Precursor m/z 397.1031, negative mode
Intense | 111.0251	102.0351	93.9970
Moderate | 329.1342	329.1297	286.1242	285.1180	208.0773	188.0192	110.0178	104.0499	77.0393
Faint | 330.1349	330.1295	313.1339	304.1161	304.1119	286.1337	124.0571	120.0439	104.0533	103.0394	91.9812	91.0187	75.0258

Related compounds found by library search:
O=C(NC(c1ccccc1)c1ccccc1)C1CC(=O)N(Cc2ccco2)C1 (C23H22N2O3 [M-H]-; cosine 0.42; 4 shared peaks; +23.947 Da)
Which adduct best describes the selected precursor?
[M-H]-
State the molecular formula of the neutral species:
C21H19FN2O3S
Write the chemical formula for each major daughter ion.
286.1242 C20H16NO-, 208.0773 C14H10NO-, 188.0192 C7H7FNO2S-, 102.0351 C7H4N-, 93.9970 CH4NO2S-
Total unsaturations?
13
2D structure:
CNS(=O)(=O)c1cc(C(=O)NC(c2ccccc2)c2ccccc2)ccc1F
Instrument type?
Bruker timsTOF Pro 2
Collision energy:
40 eV
Collision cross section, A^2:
201.6
